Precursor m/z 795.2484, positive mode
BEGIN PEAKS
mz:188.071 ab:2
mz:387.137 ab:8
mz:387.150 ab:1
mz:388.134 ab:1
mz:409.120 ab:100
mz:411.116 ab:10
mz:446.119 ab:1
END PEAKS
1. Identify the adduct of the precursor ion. [2M+Na]+
2. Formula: C20H22N2O4S
3. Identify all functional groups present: amide, lactam, sulfone, benzene ring
4. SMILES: CC(NC(=O)c1cccc(N2CCCC2=O)c1)c1ccc(S(C)(=O)=O)cc1
5. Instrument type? Bruker timsTOF Pro 2
6. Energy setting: 20/40/60 eV combined
7. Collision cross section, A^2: 262.5
